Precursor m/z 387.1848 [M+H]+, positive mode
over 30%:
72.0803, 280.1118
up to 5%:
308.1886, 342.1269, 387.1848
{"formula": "C20H26N4O2S", "smiles": "CN(C)CCn1c2c(c(SCC(=O)NCc3ccccc3)nc1=O)CCC2", "instrument": "Orbitrap ID-X", "collision_energy": "NCE 20"}
